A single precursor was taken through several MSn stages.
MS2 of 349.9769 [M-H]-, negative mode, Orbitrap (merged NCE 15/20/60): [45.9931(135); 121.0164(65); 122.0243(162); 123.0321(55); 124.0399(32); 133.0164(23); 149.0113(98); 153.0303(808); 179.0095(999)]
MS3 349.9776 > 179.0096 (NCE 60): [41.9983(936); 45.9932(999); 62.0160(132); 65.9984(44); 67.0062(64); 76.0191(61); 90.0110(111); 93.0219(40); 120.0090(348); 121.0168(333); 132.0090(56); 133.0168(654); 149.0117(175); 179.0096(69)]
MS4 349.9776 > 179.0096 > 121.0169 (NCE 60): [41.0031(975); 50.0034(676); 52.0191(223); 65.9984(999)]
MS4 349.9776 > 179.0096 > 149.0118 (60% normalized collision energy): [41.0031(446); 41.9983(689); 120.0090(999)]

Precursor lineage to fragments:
C13H9BrN3O4- -(C6H6BrN)-> C7H3N2O4- -(CNO2)-> C6H3NO2-
C13H9BrN3O4- -(C6H6BrN)-> C7H3N2O4- -(NO)-> C7H3NO3-
Neutral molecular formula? C13H10BrN3O4. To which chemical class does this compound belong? Nitrophenols. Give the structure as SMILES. O=C(Nc1ccc([N+](=O)[O-])cc1O)Nc1ccccc1Br.
